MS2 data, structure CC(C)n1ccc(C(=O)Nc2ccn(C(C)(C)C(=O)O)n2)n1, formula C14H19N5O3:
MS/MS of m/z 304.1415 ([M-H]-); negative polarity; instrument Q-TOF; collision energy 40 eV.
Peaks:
m=85.029 h=5 C4H5O2-
m=93.046 h=7 C5H5N2-
m=107.062 h=8 C6H7N2-
m=108.021 h=100 C4H2N3O-
m=109.077 h=37 C6H9N2-
m=152.083 h=45 C7H10N3O-
m=176.058 h=19 C7H6N5O-
m=218.104 h=63 C10H12N5O-
CCS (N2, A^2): 188.1
